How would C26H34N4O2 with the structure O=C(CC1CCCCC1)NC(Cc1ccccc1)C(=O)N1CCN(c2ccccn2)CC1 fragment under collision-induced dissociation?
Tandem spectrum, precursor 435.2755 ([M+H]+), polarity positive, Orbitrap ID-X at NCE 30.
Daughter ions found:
164.118   100 "C9H14N3+" / 120.080   49 "C8H10N+" / 244.170   8 "C16H22NO+" / 121.076   7 "C7H9N2+" / 272.165   4 "C17H22NO2+"
